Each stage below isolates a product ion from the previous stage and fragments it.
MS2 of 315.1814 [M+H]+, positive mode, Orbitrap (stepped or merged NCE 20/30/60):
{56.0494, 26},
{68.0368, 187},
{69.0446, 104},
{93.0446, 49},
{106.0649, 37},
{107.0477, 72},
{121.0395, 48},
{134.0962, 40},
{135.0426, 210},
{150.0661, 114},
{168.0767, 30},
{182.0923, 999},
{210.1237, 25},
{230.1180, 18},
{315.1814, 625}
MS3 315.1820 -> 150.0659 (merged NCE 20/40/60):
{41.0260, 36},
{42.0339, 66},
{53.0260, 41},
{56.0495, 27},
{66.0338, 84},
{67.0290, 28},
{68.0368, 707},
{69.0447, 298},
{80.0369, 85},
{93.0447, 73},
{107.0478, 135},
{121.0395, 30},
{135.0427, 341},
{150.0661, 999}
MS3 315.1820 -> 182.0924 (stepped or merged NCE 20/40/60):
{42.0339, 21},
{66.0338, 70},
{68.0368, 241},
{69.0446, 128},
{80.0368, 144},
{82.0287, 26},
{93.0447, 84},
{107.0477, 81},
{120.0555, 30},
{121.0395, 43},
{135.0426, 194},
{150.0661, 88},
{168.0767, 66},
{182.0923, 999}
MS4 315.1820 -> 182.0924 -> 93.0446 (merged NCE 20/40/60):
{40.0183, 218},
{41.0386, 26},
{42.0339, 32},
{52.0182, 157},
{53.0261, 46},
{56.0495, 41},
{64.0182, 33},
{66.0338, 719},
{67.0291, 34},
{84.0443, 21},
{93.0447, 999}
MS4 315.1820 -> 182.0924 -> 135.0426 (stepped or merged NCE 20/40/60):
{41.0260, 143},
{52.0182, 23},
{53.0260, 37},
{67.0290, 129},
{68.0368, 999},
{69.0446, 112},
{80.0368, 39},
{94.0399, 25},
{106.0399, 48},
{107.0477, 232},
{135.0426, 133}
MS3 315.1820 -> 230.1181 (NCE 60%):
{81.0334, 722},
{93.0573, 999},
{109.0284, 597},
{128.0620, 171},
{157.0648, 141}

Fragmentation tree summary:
C17H23N4O2+ -(C10H15NO)-> C7H8N3O+
C17H23N4O2+ -(C9H11N)-> C8H12N3O2+ -(C3H7NO2)-> C5H5N2+
C17H23N4O2+ -(C9H11N)-> C8H12N3O2+ -(C2H7O)-> C6H5N3O+
FORMULA: C17H22N4O2
SMILES: COCc1nc(OC)cc(N2CC(C)(C)C2c2cccnc2)n1
